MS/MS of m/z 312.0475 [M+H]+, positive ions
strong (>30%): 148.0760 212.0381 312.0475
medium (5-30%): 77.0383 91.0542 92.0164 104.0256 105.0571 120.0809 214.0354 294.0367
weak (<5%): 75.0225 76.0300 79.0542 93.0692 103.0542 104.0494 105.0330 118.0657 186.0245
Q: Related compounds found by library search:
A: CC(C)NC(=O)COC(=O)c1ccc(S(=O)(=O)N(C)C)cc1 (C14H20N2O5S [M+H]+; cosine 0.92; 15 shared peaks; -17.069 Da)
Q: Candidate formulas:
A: C12H10F5NOS (-0.3 ppm), C12H13N3O3S2 (+1.3 ppm), C12H7F6NO2 (+6.8 ppm), C14H11F2NO3S (-8.2 ppm); 71 CHNOPSFCl formulas within 10 ppm
Q: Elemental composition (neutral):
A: C12H13N3O3S2
Q: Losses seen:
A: H2O (water) to 294.0367
Q: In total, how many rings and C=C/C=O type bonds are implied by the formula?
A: 8
Q: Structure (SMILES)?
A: CN(C)S(=O)(=O)c1ccc(C(=O)Nc2nccs2)cc1
Q: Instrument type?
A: Bruker timsTOF Pro 2
Q: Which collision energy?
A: stepped 20/40/60 eV
Q: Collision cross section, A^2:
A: 174.2
